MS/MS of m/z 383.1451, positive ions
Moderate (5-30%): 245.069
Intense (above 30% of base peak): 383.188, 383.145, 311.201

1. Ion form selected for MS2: [M+Na]+
2. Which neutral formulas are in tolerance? C21H25FO2S (-0.1 ppm), C9H17F5N10 (+0.3 ppm), C14H29ClO8 (+2.2 ppm), C15H28Cl2F2N2O (+3.3 ppm), C20H24O6 (-3.9 ppm); 37 CHNOPSFCl formulas within 5 ppm
3. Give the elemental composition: C20H24O6
4. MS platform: Orbitrap ID-X
5. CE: NCE 30
